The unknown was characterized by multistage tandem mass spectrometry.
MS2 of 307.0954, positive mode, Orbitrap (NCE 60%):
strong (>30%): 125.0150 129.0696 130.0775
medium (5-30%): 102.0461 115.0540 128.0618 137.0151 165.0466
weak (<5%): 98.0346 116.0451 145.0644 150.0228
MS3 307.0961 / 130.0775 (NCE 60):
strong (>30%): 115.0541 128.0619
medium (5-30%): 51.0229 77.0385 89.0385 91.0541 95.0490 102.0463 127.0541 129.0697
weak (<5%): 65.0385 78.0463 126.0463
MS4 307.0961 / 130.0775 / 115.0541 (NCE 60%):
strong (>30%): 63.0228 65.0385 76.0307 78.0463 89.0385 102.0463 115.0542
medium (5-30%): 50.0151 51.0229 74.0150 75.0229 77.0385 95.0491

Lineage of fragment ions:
C14H16ClN4O2+, minus C4H6ClN4O2 gives C10H10+, minus CH3 gives C9H7+
1. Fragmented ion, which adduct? [M+H]+
2. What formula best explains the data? C14H15ClN4O2
3. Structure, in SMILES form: C(=O)(NCc1n[nH]c(=O)[nH]1)C1(c2cccc(Cl)c2)CCC1
